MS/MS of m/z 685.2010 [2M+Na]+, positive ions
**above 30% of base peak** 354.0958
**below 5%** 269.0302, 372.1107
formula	C13H13F4N5O
precursor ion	C26H26F8N10NaO2+
instrument	Bruker timsTOF Pro 2
collision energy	40 eV
ccs	254.8
